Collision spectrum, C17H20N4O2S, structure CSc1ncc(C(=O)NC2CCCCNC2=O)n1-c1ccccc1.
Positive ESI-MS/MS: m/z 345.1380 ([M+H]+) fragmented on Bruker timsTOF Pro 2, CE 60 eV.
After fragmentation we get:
84.0809 435 C5H10N+
86.0061 220
116.0501 343
158.0479 210
174.0253 620 C9H6N2S+
175.0327 659 C9H7N2S+
202.0201 999 C10H6N2OS+
218.0393 249 C10H8N3OS+
